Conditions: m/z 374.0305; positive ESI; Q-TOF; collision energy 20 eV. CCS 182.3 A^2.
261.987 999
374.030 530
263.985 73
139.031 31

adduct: [M+H]+
formula: C17H13BrFN3O
groups: amide; benzene ring; pyridine; aryl fluoride; aryl bromide
smiles: Cn1c(C(=O)Nc2ccncc2F)ccc1-c1ccccc1Br
